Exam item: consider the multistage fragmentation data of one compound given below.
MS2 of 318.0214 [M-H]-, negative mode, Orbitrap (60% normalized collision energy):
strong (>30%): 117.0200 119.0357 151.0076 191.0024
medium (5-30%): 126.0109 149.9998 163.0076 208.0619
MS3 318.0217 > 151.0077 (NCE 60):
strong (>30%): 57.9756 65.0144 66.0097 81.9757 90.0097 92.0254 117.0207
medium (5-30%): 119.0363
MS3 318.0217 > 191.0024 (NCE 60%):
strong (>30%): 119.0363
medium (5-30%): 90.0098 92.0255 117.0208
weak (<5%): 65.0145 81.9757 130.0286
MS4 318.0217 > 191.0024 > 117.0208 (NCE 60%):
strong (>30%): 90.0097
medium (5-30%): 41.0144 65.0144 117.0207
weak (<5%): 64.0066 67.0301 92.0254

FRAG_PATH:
C13H9ClN5OS- -(C8H6ClNO)-> C5H3N4S-
Chemical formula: C13H10ClN5OS
Give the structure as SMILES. O=C(CSc1ncnc2nc[nH]c12)Nc1ccccc1Cl
